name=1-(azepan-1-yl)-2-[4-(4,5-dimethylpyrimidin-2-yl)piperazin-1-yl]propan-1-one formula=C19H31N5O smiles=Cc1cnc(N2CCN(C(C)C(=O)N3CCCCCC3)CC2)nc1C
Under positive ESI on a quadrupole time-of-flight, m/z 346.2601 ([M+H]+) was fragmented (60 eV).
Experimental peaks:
No.          MZ           INTENSITY
======================================
1            176.119      999
2            150.103      899
3            107.061      264
4            161.095      126
5            124.087      77
6            148.087      65
7            80.050       49
8            190.122      44
9            108.081      41
10           109.078      37
11           123.092      32
12           174.103      32
13           160.088      31
14           96.081       27
15           159.092      27
16           70.066       25
17           136.087      25
18           147.092      21
Collision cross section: 192.9
